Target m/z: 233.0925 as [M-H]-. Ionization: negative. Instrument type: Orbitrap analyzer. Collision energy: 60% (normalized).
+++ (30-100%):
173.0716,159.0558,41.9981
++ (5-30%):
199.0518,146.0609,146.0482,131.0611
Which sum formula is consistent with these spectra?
C12H14N2O3
Formula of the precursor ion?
C12H13N2O3-
Which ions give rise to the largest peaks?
173.0716 C10H9N2O-, 159.0558 C9H7N2O-, 146.0609 C9H8NO-, 146.0482 C8H6N2O-, 131.0611 C8H7N2-
Output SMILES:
Cc1nc2onc(C)c2c(C)c1CCC(=O)O
